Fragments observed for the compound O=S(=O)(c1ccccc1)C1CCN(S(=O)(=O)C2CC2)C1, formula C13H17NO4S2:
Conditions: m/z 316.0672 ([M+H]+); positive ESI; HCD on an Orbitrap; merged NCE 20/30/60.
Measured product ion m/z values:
41.0384 133
68.0491 412
69.0569 298
70.0648 299
79.0208 93
84.0440 157
95.0486 42
97.0103 45
110.0959 310
125.0051 71
141.0000 93
174.0581 160
209.0155 31
210.0583 194
212.0737 88
252.1053 491
274.0204 33
316.0672 999
